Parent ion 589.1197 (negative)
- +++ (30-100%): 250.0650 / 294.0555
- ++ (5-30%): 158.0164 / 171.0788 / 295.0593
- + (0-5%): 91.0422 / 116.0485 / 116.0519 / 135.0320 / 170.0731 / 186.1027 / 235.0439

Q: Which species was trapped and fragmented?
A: [2M-H]-
Q: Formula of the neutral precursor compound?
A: C12H13N3O4S
Q: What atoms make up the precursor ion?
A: C24H25N6O8S2-
Q: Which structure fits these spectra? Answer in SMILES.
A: Cc1nc(S(=O)(=O)Nc2ccc(C(=O)O)cc2)cn1C
Q: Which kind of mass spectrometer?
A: Bruker timsTOF Pro 2
Q: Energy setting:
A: 60 eV
Q: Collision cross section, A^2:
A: 275.9
